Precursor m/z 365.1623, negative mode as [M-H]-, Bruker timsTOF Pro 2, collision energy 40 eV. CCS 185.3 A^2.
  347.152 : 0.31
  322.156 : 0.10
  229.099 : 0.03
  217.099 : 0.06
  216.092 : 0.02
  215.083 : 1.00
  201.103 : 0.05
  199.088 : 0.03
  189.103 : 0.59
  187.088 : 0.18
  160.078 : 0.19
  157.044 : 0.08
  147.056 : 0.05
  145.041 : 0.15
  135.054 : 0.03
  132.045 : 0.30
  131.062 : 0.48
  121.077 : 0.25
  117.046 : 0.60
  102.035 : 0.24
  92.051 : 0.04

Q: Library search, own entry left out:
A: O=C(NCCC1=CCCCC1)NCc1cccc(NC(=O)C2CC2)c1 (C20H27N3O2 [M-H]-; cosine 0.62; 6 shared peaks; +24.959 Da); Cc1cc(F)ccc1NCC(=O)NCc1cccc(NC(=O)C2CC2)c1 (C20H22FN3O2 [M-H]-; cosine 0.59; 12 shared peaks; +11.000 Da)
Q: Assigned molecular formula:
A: C20H22N4O3
Q: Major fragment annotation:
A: 347.152 C20H19N4O2-, 215.083 C12H11N2O2-, 189.103 C11H13N2O-, 131.062 C8H7N2-, 117.046 C7H5N2-
Q: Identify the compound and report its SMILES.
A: NC(=O)c1ccccc1NCC(=O)NCc1cccc(NC(=O)C2CC2)c1
